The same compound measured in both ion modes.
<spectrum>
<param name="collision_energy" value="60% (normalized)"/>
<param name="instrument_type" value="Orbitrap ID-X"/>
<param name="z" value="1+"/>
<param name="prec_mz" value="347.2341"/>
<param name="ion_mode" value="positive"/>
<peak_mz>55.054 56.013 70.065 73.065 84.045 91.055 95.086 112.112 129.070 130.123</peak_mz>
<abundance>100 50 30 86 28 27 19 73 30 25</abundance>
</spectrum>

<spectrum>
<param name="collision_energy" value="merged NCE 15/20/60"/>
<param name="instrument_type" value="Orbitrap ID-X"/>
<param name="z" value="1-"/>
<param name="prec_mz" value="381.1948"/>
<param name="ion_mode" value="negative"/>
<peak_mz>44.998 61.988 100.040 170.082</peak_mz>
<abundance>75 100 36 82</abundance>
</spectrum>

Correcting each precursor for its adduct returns 346.2268 from 347.2341 as [M+H]+; 346.2254 from 381.1948 as [M+Cl]-.
1. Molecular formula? C20H30N2O3
2. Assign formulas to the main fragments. from the [M+H]+ precursor, 112.112 C7H14N+, 73.065 C4H9O+, 70.065 C4H8N+, 56.013 C2H2NO+, 55.054 C4H7+
3. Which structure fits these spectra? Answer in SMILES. N(CC1(c2ccccc2)CCOCC1)C(=O)N1CC(C)OC(C)(C)C1
